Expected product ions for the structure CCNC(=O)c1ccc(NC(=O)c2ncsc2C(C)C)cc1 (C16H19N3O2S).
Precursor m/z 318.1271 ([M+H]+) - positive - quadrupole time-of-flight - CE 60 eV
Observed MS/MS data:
65.039(4%)
82.066(5%)
86.007(8%) <C3H4NS+>
90.034(6%) <C6H4N+>
97.011(4%) <C5H5S+>
98.008(6%)
99.027(36%)
109.011(7%) <C6H5S+>
126.038(100%) <C6H8NS+>
136.021(4%) <C7H6NS+>
146.024(11%) <C8H4NO2+>
154.033(12%) <C7H8NOS+>
